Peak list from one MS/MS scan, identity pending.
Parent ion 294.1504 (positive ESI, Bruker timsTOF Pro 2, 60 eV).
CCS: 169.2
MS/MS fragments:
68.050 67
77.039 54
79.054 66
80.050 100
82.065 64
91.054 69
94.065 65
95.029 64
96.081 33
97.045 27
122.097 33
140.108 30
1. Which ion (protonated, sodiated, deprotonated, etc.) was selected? [M+H]+
2. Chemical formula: C16H20FNO3
3. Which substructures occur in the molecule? amide, alcohol, benzene ring, piperidine, aryl fluoride
4. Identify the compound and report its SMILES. O=C(COc1cccc(F)c1)N1CC2CCCC(C1)C2O
